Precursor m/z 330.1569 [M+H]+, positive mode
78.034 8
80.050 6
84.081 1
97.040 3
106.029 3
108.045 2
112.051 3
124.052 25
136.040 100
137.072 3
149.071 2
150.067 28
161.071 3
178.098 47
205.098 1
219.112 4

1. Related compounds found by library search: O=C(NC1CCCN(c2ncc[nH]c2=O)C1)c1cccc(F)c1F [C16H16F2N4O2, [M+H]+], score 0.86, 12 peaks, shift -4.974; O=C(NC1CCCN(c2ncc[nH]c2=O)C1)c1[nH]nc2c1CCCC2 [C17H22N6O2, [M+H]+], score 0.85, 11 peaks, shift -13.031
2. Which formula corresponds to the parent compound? C16H19N5O3
3. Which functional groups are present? amide, methoxy, pyridine, piperidine
4. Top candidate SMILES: COc1ncccc1C(=O)NC1CCCN(c2ncc[nH]c2=O)C1
5. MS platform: Bruker timsTOF Pro 2
6. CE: 40 eV
7. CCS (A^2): 175.5
